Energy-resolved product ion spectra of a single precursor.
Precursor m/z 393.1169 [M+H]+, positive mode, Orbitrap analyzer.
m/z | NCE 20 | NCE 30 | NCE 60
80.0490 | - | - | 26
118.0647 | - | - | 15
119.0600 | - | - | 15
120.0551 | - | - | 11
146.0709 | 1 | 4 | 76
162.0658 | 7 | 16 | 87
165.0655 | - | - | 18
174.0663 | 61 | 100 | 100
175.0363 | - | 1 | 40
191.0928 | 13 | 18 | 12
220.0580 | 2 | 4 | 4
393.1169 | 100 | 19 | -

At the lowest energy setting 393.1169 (C18H16F3N4O3+) is the base peak; at the highest, 174.0663 (C9H8N3O+) is.
Question: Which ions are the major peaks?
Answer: 191.0928 C9H11N4O+, 175.0363 C8H6F3O+, 174.0663 C9H8N3O+, 162.0658 C8H8N3O+, 146.0709 C8H8N3+, 120.0551 C6H6N3+, 118.0647 C8H8N+, 80.0490 C5H6N+
Question: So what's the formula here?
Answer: C18H15F3N4O3
Question: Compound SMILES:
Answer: O=C(Cc1ccc(OC(F)(F)F)cc1)N1CCc2nc3cc[nH]n3c(=O)c2C1
